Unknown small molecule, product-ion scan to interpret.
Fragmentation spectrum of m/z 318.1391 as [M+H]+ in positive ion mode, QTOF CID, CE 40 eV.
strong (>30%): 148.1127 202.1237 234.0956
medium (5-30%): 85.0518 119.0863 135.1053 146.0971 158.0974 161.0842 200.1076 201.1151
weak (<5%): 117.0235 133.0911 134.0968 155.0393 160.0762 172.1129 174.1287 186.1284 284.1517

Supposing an [M+H]+ ion, M works out to 318.1391 - 1.0073 = 317.1318 Da.
Tolerance 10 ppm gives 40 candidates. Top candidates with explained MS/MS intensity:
C12H20FN5O2S -1.1 ppm, 100%
C7H21ClFN9S +1.6 ppm, 99%
C15H19N5OS +2.5 ppm, 100%
C12H17F2N5O3 +5.9 ppm, 99%
The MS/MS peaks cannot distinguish C15H19N5OS from C12H20FN5O2S. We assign C15H19N5OS (+2.5 ppm error, RDBE 9).
Key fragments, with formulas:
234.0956 C13H16NOS+, loss of C2H4N4
202.1237 C13H16NO+, loss of C2H4N4S
158.0974 C11H12N+, loss of C4H8N4OS
148.1127 C10H14N+, loss of C5H6N4OS
85.0518 C2H5N4+, loss of C13H15NOS
Portions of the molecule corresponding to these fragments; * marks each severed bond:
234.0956 *SC1CCN(c2c(C)cc(C)cc2C)C1=O
202.1237 *C1CCN(c2c(C)cc(C)cc2C)C1=O
158.0974 *CCN(*)c1c(C)cc(C)cc1C
148.1127 *CN(*)c1c(C)cc(C)cc1C
Matched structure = 3-[(5-amino-4H-1,2,4-triazol-3-yl)sulfanyl]-1-(2,4,6-trimethylphenyl)pyrrolidin-2-one, C15H19N5OS, S(c1nnc(N)[nH]1)C1CCN(c2c(C)cc(C)cc2C)C1=O
